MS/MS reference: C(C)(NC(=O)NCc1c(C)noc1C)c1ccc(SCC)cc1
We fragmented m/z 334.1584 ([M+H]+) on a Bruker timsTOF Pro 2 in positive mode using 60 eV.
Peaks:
68.050; 7 C4H6N+
77.039; 17 C6H5+
78.046; 13 C6H6+
82.065; 4 C5H8N+
91.054; 32 C7H7+
98.060; 4 C5H8NO+
103.054; 56 C8H7+
104.062; 71 C8H8+
109.011; 38 C6H5S+
117.071; 4
135.027; 100 C8H7S+
136.034; 40 C8H8S+
137.042; 47 C8H9S+
139.037; 4
153.066; 5 C7H9N2O2+
165.073; 15 C10H13S+
